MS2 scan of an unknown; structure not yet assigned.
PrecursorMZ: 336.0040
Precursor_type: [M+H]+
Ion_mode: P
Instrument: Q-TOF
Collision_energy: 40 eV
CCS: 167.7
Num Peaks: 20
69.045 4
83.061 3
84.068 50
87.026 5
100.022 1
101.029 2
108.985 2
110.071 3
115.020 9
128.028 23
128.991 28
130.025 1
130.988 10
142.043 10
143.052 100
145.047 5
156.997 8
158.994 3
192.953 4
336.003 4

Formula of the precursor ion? C11H12ClFN3O2S2+. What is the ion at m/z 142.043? C5H8N3S+. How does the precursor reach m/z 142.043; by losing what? C6H4ClFO2S. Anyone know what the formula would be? C11H11ClFN3O2S2. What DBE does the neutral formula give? 7. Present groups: aniline nitrogen, sulfonamide, benzene ring, aryl fluoride, aryl chloride. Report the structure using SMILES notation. CC(C)c1nnc(NS(=O)(=O)c2cc(F)ccc2Cl)s1.
